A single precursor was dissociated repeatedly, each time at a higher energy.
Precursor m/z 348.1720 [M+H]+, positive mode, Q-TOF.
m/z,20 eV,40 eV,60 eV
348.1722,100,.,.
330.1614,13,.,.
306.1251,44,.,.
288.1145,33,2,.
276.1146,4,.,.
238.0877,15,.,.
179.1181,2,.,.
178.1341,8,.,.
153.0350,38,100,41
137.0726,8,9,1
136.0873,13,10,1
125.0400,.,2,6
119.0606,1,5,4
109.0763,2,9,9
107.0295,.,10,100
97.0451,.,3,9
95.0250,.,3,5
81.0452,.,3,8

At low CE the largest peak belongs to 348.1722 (C18H23FN3O3+); by high CE, 107.0295 (C7H4F+) is largest.
Can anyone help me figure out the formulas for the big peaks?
330.1614 C18H21FN3O2+, 306.1251 C15H17FN3O3+, 288.1145 C15H15FN3O2+, 238.0877 C12H13FNO3+, 153.0350 C8H6FO2+, 136.0873 C7H10N3+, 107.0295 C7H4F+
What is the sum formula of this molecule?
C18H22FN3O3
Structure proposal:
CC(C)n1nccc1C1OCCC1NC(=O)c1ccc(CO)c(F)c1
